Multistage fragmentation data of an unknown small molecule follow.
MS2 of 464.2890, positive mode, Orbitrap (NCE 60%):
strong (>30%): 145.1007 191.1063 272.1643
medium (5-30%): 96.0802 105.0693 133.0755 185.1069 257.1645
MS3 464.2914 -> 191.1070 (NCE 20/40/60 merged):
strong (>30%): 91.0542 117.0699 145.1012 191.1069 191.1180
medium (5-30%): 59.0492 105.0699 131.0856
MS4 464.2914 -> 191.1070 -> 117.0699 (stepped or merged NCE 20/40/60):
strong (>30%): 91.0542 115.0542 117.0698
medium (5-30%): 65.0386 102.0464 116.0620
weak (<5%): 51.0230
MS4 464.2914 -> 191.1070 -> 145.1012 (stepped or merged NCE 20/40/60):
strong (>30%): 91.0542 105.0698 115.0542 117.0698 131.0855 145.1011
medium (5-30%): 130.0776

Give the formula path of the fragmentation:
C28H38N3O3+ -(C16H23N3O)-> C12H15O2+ -(C3H6O2)-> C9H9+
C28H38N3O3+ -(C16H23N3O)-> C12H15O2+ -(CH2O2)-> C11H13+
adduct	[M+H]+
formula	C28H37N3O3
class	Organoheterocyclic compounds / Benzimidazoles
smiles	CCOCCn1c(C2CCN(CCc3ccc(C(C)(C)C(=O)O)cc3)CC2)nc2ccccc21
name	Bilastine
